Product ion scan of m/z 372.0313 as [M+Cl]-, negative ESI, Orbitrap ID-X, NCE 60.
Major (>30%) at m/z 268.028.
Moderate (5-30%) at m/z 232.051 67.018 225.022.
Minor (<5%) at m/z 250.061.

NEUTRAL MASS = 337.0618
PRECURSOR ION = C18H12Cl2N3O2-
FRAGMENTS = 268.028 C14H7ClN3O-, 232.051 C14H6N3O-, 225.022 C13H6ClN2-, 67.018 C4H3O-
FORMULA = C18H12ClN3O2
RDBE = 14
GROUPS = amide, benzene ring, furan, imidazole, aryl chloride
SMILES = O=C(Nc1ccc(Cl)c(-c2nc3ccccc3[nH]2)c1)c1ccco1
